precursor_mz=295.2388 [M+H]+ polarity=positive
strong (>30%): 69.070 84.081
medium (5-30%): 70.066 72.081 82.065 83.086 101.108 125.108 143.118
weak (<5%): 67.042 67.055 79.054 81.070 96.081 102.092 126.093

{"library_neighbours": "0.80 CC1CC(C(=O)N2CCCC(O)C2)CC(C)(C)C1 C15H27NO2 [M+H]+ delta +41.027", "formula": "C17H30N2O2", "fragments": "101.108 C5H13N2+, 84.081 C5H10N+, 83.086 C6H11+, 82.065 C5H8N+, 69.070 C5H9+", "diagnostic_ions": "70.066 = pyrrolinium (proline/pyrrolidine immonium)", "smiles": "C1CN(C(=O)C2CCC(C(C)C)CC2)CC1CNC(C)=O", "instrument": "Bruker timsTOF Pro 2", "collision_energy": "60 eV", "ccs": "176.3"}
